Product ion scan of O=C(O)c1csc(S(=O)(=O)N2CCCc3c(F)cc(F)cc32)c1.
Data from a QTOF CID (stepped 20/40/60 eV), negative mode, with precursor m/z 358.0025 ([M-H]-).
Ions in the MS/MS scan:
m/e & abundance & Ion \\
164.0318 & 5 &  \\
166.0473 & 14 & C9H6F2N- \\
168.0638 & 100 & C9H8F2N- \\
232.0250 & 22 & C9H8F2NO2S- \\
